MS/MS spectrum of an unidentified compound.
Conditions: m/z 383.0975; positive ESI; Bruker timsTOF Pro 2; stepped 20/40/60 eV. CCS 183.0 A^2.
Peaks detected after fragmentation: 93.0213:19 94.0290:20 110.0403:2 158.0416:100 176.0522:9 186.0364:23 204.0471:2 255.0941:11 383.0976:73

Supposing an [M+H]+ ion, M works out to 383.0975 - 1.0073 = 382.0902 Da.
Elemental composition C18H17ClF2N2O3 (+1.7 ppm, RDBE 10), picked from 180 formulas within 10 ppm.
Which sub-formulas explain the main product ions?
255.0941 C12H13F2N2O2+, loss of C6H5ClO
186.0364 C8H6F2NO2+, loss of C10H12ClNO
158.0416 C7H6F2NO+, loss of C11H12ClNO2
94.0290 C5H4NO+, loss of C13H14ClF2NO2
The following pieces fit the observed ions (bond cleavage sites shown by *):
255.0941 *C1CCN(C(=O)c2cccc(OCC(F)F)n2)C1
186.0364 *C(=O)c1cccc(OCC(F)F)n1
158.0416 *c1cccc(OCC(F)F)n1
94.0290 *Oc1cccc(*)n1
The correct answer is 2-[3-(2-chlorophenoxy)pyrrolidine-1-carbonyl]-6-(2,2-difluoroethoxy)pyridine, C18H17ClF2N2O3, SMILES O=C(c1cccc(OCC(F)F)n1)N1CCC(Oc2ccccc2Cl)C1.
